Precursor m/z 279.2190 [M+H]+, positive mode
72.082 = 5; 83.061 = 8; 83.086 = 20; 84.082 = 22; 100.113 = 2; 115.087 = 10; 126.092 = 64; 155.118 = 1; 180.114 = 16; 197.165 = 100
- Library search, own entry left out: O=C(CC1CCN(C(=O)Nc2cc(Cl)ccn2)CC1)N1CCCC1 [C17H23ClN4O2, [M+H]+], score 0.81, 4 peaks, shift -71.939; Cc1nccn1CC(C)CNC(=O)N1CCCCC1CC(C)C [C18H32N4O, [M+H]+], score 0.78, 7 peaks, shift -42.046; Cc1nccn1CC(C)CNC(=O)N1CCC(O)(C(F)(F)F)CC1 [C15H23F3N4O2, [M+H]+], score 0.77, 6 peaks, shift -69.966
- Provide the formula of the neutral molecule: C15H26N4O
- Suggested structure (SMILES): Cc1nccn1CC(C)CNC(=O)N1CCCC1(C)C
- Instrument: Bruker timsTOF Pro 2
- Collision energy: 40 eV
